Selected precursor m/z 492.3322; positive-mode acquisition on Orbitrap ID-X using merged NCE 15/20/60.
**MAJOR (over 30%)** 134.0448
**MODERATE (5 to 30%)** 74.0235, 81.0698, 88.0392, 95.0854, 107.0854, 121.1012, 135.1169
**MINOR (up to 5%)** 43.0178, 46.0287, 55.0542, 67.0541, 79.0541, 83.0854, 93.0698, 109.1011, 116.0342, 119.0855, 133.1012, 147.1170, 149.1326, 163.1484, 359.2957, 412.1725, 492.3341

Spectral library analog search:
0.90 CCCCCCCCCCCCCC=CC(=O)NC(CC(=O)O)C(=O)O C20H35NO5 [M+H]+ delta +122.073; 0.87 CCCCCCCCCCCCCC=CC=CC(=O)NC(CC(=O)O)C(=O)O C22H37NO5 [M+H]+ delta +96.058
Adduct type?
[M+H]+
Which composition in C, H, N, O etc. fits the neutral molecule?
C28H45NO6
Formula, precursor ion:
C28H46NO6+
Which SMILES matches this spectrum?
CC(CCC(=O)O)C1CCC2C3CCC4CC(OC(=O)C(N)CC(=O)O)CCC4(C)C3CCC12C
State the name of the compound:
alpha-2,3-sialyltransferase-IN-1
